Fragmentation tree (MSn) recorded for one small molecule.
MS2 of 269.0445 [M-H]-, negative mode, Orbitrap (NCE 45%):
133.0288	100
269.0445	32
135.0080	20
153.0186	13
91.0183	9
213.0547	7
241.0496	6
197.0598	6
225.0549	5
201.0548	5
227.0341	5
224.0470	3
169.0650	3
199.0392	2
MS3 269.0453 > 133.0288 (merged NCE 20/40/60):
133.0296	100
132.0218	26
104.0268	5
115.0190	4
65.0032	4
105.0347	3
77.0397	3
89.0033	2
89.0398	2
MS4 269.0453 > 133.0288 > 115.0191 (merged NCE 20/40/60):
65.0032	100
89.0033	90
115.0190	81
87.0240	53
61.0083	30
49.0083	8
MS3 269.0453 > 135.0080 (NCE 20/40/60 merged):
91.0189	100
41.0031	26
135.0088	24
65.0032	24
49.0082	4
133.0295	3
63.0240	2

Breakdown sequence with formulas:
C15H9O5- -(C7H4O3)-> C8H5O2- -(H2O)-> C8H3O-
C15H9O5- -(C8H6O2)-> C7H3O3-
Determine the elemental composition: C15H10O5. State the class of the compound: Aurone flavonoids. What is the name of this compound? Sulfuretin. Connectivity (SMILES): O=C1C(=Cc2ccc(O)c(O)c2)Oc2cc(O)ccc21. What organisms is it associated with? Toxicodendron vernicifluum, Dalbergia odorifera, Astragalus microcephalus, Dipteryx odorata and others.
